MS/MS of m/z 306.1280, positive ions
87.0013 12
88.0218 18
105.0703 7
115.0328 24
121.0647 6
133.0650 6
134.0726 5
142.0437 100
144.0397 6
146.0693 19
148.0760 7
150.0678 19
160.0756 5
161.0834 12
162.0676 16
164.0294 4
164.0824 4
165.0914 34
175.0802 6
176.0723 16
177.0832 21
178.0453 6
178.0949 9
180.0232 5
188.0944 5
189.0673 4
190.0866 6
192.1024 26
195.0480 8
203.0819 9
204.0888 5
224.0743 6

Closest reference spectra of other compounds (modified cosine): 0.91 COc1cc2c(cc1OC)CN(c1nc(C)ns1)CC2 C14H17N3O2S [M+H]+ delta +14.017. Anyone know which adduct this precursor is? [M+H]+. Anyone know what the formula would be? C15H19N3O2S. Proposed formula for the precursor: C15H20N3O2S+. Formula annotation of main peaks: 192.1024 C11H14NO2+, 176.0723 C10H10NO2+, 165.0914 C10H13O2+, 161.0834 C10H11NO+, 148.0760 C9H10NO+, 142.0437 C5H8N3S+, 115.0328 C4H7N2S+, 87.0013 C2H3N2S+. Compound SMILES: CCc1nsc(N2CCc3cc(OC)c(OC)cc3C2)n1. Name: 2-(3-ethyl-1,2,4-thiadiazol-5-yl)-6,7-dimethoxy-1,2,3,4-tetrahydroisoquinoline. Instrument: Bruker timsTOF Pro 2. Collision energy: 40 eV. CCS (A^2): 175.3.
